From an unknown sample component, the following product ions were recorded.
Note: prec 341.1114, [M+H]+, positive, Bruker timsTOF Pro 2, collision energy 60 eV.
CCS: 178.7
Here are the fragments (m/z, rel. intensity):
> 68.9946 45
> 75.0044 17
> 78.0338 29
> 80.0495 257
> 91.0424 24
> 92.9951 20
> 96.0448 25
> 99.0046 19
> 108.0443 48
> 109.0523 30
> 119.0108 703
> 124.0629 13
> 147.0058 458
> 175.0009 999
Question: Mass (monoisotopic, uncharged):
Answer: 340.1035
Question: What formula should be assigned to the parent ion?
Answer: C16H16F3N2O3+
Question: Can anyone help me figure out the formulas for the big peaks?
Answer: 175.0009 C7H2F3O2+, 147.0058 C6H2F3O+, 119.0108 C5H2F3+, 108.0443 C6H6NO+, 80.0495 C5H6N+
Question: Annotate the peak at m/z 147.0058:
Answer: C6H2F3O+
Question: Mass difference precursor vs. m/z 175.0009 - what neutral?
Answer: C9H14N2O
Question: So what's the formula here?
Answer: C16H15F3N2O3
Question: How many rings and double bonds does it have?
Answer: 9
Question: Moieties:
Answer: amide; phenol; benzene ring; pyridine; aryl fluoride
Question: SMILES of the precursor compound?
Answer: c1c(CNC(=O)c2cc(F)c(F)c(O)c2F)ccnc1OCCC
